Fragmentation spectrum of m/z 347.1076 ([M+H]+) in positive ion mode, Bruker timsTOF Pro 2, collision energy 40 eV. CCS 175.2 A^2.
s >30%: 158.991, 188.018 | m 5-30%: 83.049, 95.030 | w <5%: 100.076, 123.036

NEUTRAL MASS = 346.0999
FRAGMENTS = 188.018 C7H7FNO2S+; 158.991 C6H4FO2S+; 95.030 C6H4F+
FORMULA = C14H19FN2O5S
GROUPS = carboxylic acid, amide, sulfonamide, benzene ring, aryl fluoride
SMILES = CC(NC(=O)CCNS(=O)(=O)c1ccc(F)cc1)C(C)C(=O)O
NAME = 3-[3-(4-fluorobenzenesulfonamido)propanamido]-2-methylbutanoic acid
